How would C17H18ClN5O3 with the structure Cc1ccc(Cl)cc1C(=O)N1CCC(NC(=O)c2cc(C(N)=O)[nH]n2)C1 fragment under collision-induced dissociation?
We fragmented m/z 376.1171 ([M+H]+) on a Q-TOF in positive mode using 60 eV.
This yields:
125.016 ... 100 C7H6Cl+;
153.011 ... 28 C8H6ClO+;
89.040 ... 16 C7H5+;
99.000 ... 7;
90.047 ... 2 C7H6+
CCS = 190.6
